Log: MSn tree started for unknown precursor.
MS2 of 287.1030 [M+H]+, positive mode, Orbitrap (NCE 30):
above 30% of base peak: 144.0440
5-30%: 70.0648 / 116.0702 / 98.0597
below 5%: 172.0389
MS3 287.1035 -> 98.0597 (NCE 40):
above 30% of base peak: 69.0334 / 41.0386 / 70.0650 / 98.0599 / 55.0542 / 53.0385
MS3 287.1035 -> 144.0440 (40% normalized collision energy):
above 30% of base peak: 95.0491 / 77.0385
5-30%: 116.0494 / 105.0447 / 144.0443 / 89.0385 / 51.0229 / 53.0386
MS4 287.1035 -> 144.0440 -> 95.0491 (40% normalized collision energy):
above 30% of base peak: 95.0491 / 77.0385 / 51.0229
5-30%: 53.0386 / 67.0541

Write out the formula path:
C15H15N2O4+ -(C10H7NO3)-> C5H8NO+
C15H15N2O4+ -(C6H9NO3)-> C9H6NO+
Based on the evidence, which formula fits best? C15H14N2O4. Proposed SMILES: O=C(O)C1CCN(C(=O)c2cc(-c3ccccc3)no2)C1.
